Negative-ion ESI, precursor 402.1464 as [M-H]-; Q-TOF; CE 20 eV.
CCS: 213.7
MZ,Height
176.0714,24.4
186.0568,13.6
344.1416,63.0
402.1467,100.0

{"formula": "C23H21N3O4", "smiles": "O=C(COc1ccc(N2CCCC2=O)cc1)Nc1ccc(Oc2ccncc2)cc1"}
